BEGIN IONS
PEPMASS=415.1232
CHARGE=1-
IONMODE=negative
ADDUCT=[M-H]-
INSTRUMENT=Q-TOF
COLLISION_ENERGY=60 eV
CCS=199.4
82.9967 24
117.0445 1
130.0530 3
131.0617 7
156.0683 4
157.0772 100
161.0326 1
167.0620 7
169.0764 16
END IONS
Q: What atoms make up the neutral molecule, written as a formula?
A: C23H20N4O2S
Q: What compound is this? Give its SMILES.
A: O=C(Nc1cccc(C(=O)N2CCCC2c2nc3ccccc3[nH]2)c1)c1cccs1
Q: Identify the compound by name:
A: N-{3-[2-(1H-1,3-benzodiazol-2-yl)pyrrolidine-1-carbonyl]phenyl}thiophene-2-carboxamide
